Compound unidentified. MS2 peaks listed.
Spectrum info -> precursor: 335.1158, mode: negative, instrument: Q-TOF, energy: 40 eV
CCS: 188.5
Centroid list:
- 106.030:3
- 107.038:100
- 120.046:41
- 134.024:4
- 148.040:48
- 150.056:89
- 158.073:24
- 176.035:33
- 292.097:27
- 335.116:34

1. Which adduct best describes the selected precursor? [M-H]-
2. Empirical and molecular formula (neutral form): C18H16N4O3
3. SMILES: CC(=O)Nc1ccc(O)c(C(=O)Nc2ccn(-c3ccccc3)n2)c1
